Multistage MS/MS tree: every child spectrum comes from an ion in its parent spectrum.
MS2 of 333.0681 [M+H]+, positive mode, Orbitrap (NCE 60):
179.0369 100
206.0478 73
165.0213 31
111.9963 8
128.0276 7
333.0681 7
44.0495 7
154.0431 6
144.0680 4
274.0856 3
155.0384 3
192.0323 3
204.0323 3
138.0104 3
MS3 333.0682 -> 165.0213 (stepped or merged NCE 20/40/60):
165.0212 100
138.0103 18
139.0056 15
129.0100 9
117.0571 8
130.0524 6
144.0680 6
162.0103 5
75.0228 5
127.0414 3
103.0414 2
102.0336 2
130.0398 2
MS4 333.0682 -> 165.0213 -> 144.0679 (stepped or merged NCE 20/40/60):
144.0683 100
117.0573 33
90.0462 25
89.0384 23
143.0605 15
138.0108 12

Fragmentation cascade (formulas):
C14H14ClN6S+ -(C6H8N4S)-> C8H6ClN2+
{"formula": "C14H13ClN6S", "smiles": "c12cc(Cl)ccc1ncnc2N1CCN(c2cnsn2)CC1"}
